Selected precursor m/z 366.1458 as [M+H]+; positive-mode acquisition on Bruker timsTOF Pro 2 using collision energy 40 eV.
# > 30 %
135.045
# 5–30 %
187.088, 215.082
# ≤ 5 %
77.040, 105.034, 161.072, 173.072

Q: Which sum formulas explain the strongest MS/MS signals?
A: 215.082 C12H11N2O2+; 187.088 C11H11N2O+; 135.045 C8H7O2+
Q: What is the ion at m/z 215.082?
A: C12H11N2O2+
Q: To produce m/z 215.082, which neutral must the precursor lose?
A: C8H9NO2
Q: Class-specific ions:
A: 135.045 = methylenedioxybenzyl or methoxybenzoyl, 77.040 = phenyl
Q: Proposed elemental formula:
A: C20H19N3O4
Q: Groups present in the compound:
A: amide; benzene ring; pyrimidine
Q: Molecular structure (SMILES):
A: O=C(CCCc1nc2ccccc2c(=O)[nH]1)NCc1ccc2c(c1)OCO2
Q: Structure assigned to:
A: N-[(1,3-dioxaindan-5-yl)methyl]-4-(4-oxo-3,4-dihydroquinazolin-2-yl)butanamide
